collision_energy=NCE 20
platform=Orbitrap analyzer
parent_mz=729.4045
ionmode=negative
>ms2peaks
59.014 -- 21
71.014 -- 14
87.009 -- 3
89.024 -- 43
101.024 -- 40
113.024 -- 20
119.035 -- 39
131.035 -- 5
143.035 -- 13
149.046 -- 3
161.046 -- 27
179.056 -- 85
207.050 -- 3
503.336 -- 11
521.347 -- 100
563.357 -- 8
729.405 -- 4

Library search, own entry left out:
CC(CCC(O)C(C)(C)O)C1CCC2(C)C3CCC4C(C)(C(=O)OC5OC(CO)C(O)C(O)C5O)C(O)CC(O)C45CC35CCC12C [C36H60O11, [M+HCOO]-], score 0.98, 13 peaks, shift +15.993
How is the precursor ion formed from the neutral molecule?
[M+HCOO]-
What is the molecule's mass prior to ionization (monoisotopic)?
684.4085
Which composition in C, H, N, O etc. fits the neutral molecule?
C36H60O12
Which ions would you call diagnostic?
113.024 = hexuronic-acid or hexose ring fragment; 59.014 = acetate or sugar cross-ring ion
SMILES:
CC(CC(O)C(O)C(C)(C)O)C1CCC2(C)C3CCC4C(C)(C(=O)OC5OC(CO)C(O)C(O)C5O)C(O)CC(O)C45CC35CCC12C
